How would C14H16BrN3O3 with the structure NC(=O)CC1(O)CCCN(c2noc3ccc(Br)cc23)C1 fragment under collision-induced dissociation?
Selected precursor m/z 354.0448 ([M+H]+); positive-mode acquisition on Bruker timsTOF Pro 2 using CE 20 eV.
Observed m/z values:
over 30%:
291.013; 319.009; 336.035; 354.045
5 to 30%:
122.061; 139.087; 337.021
CCS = 169.2
